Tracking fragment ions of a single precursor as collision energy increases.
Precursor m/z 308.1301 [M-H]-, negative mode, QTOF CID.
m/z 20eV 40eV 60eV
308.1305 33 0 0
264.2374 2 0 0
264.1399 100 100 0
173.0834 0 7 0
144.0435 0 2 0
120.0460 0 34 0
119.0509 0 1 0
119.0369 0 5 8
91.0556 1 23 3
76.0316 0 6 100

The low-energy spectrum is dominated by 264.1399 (C18H18NO-), the high-energy spectrum by 76.0316 (C6H4-).
1. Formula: C19H19NO3
2. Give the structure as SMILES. C1CC1C(Cc1ccccc1)NC(=O)c1ccc(C(=O)O)cc1
